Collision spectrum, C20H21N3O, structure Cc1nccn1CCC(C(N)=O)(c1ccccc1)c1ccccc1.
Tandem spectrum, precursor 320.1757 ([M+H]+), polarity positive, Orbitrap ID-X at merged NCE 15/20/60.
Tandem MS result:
[238.123,1.00],[182.097,0.41],[91.054,0.19],[117.070,0.16],[132.044,0.11],[320.176,0.09],[104.049,0.08],[210.092,0.08]
